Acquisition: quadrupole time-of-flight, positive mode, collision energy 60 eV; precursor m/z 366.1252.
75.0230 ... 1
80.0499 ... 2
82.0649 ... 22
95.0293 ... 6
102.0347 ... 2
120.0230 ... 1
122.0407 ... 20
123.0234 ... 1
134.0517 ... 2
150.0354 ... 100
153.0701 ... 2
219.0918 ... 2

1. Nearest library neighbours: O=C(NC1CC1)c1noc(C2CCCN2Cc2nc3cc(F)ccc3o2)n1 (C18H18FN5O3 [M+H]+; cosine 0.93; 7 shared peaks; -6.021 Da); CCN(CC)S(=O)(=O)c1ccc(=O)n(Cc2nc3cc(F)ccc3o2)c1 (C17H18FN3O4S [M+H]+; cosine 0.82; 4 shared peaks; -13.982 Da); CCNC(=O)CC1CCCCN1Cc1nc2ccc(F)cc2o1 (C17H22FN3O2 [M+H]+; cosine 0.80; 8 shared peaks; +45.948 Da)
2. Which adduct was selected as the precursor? [M+Na]+
3. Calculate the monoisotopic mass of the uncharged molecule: 343.1354
4. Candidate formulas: C16H15F2N7 (+0.8 ppm), C18H21N3O2S (+1.5 ppm), C13H21F4N3OS (+5.3 ppm), C11H21F3N5O2P (-7.3 ppm), C15H25N3O2S2 (-8.3 ppm); 60 CHNOPSFCl formulas within 10 ppm
5. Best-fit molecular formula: C18H21N3O2S
6. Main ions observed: 150.0354 C6H9NNaS+
7. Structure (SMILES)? O=C(CNC(=O)NC1CC1)NC(Cc1ccccc1)c1cccs1
